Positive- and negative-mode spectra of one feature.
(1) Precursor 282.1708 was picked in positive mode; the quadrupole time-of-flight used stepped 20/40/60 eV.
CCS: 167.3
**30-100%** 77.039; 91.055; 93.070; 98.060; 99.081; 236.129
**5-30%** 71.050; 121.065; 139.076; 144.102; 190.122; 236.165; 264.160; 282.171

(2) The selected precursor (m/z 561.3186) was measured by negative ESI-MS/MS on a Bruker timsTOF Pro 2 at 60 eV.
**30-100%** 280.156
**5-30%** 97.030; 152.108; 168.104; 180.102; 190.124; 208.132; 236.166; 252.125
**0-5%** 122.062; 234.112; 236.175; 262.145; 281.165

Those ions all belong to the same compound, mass 281.1635 from 282.1708 as [M+H]+; 281.1629 from 561.3186 as [2M-H]-.
{"formula": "C15H23NO4", "fragments": "from the [2M-H]- precursor, 280.156 C15H22NO4-, 236.166 C14H22NO2-, 190.124 C12H16NO-, 168.104 C9H14NO2-, 97.030 C5H5O2-", "smiles": "CCOC1(C(=O)NC2CC3CC(C(=O)O)CC32)CCC1"}
